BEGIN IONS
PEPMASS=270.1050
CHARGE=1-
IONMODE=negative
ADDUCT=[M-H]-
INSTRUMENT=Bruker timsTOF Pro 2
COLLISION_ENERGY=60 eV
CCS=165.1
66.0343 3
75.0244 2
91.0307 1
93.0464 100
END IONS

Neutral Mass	271.1121
Formula	C15H14FN3O
Smiles	O=C(Nc1cccnc1)NC1(c2cccc(F)c2)CC1
